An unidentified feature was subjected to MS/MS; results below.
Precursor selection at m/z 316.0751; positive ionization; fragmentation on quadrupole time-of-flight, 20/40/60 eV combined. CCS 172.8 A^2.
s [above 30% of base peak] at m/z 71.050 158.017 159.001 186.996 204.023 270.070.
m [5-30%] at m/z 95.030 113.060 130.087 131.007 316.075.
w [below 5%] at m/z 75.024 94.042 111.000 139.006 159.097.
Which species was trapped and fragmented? [M+H]+
MolecularFormula: C14H15ClFNO4
Connectivity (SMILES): O=C(CC1CCCO1)NC(C(=O)O)c1ccc(Cl)c(F)c1
